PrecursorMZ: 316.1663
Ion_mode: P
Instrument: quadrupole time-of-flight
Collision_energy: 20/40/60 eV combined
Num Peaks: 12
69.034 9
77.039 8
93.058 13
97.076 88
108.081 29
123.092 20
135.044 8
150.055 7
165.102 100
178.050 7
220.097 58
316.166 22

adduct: [M+H]+
formula: C17H21N3O3
smiles: Cc1cc(C)n(C(C)CC(=O)Nc2ccc(C(=O)O)c(C)c2)n1
